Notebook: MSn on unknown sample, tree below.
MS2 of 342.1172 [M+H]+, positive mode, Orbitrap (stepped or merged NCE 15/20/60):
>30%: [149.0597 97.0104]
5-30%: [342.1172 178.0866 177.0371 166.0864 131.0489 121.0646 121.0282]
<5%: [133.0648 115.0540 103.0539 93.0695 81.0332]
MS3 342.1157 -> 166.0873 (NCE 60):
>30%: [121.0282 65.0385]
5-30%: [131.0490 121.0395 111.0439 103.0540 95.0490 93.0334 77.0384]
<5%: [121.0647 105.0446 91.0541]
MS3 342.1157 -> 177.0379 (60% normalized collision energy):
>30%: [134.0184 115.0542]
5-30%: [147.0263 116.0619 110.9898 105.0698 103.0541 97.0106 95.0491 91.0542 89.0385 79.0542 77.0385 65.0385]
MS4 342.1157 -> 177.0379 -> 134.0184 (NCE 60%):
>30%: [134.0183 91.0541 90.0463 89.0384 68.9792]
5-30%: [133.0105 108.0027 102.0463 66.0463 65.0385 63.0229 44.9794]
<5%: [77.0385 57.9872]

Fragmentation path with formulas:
C19H20NO3S+ -(C10H8OS)-> C9H12NO2+
C19H20NO3S+ -(C9H11NO2)-> C10H9OS+ -(C2H3O)-> C8H6S+
FORMULA: C19H19NO3S
SMILES: CCOc1ccccc1C(=O)N(Cc1ccoc1)Cc1cccs1
